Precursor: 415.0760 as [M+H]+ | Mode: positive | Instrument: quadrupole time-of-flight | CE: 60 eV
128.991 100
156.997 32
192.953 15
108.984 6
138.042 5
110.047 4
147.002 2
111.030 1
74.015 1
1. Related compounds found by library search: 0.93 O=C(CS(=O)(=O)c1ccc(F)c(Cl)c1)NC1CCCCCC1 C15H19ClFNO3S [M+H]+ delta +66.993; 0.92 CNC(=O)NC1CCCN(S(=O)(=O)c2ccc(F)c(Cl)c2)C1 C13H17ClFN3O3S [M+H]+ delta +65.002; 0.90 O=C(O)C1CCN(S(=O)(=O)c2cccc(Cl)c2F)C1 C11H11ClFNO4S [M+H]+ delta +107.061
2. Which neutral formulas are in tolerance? C15H16ClFN6O3S (+2.4 ppm), C25H12F2O4 (-4.0 ppm), C21H16FO6P (+4.5 ppm), C19H23ClO4S2 (-9.4 ppm); 285 CHNOPSFCl formulas within 10 ppm
3. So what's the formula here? C15H16ClFN6O3S
4. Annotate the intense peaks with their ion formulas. 192.953 C6H3ClFO2S+, 128.991 C6H3ClF+, 108.984 C6H2Cl+
5. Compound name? 3-chloro-4-fluoro-N-{3-methyl-1-[3-(4H-1,2,4-triazol-3-yl)-1,2,4-oxadiazol-5-yl]butyl}benzene-1-sulfonamide
6. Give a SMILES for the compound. CC(C)CC(NS(=O)(=O)c1ccc(F)c(Cl)c1)c1nc(-c2nnc[nH]2)no1
